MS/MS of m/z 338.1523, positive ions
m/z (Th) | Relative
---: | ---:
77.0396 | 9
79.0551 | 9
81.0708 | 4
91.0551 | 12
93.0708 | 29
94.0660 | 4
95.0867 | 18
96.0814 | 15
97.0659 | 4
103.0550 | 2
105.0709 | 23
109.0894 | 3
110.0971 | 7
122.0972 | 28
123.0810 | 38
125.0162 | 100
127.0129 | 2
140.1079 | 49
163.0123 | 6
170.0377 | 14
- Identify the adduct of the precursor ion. [M+H]+
- Possible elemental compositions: C18H24ClNO3 (+1.6 ppm), C16H26ClF2NS (+2.3 ppm), C11H18F3N7O2 (-7.1 ppm), C13H21F6NO2 (-7.8 ppm); 48 CHNOPSFCl formulas within 10 ppm
- Which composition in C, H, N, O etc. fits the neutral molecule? C18H24ClNO3
- Annotated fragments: 140.1079 C8H14NO+, 125.0162 C7H6Cl+, 123.0810 C8H11O+
- Indicative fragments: 125.0162 = chlorobenzyl; 91.0551 = benzyl/tropylium; 77.0396 = phenyl
- Tentative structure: CCOC1CC(NC(=O)Cc2ccccc2Cl)C12CCOCC2
- Instrument: Bruker timsTOF Pro 2
- Energy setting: 40 eV
- Collision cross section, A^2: 175.2
